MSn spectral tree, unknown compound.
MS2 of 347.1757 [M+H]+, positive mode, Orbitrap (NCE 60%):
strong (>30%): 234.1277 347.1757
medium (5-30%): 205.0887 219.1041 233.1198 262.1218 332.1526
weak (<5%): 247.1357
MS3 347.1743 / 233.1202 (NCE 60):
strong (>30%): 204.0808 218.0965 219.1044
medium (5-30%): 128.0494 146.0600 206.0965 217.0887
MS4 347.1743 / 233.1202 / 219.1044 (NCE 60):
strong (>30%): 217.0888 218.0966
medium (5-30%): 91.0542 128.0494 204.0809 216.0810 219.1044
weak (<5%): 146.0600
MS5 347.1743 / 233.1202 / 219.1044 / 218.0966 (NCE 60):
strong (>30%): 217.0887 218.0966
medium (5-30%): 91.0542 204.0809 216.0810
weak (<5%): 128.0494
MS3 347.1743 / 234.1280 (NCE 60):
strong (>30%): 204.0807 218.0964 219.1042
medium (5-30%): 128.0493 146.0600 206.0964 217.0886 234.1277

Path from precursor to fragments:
C22H23N2O2+, minus C5H8NO2 gives C17H15N+, minus CH2 gives C16H13N+, minus H gives C16H12N+
C22H23N2O2+, minus C5H7NO2 gives C17H16N+
formula: C22H22N2O2
smiles: CCc1ccc(-c2cc(C(=O)N3CCOCC3)c3ccccc3n2)cc1
